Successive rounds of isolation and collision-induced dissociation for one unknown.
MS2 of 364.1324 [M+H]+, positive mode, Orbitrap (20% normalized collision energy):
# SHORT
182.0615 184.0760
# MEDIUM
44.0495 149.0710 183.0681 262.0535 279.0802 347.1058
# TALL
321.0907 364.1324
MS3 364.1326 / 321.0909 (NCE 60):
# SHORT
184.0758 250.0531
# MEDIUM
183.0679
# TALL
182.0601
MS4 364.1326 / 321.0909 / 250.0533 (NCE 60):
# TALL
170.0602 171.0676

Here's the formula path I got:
C17H22N3O4S+, minus C2H5N gives C15H17N2O4S+, minus C3H5NO gives C12H12NO3S+
- Provide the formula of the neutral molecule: C17H21N3O4S
- Tentative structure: CC(N)CC(=O)NCc1cccnc1Oc1cccc(S(C)(=O)=O)c1
